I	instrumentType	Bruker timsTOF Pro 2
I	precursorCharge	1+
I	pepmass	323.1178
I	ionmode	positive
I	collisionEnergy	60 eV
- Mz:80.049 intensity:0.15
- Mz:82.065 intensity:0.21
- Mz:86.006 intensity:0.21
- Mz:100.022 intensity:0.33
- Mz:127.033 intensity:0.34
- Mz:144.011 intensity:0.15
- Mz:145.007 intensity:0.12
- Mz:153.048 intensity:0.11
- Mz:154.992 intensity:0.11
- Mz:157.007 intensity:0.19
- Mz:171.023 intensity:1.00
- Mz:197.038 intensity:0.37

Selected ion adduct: [M+H]+
Determine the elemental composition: C14H18N4O3S
Enter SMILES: C1CN(Cc2ccon2)CCN1c1ncc(C(=O)OCC)s1
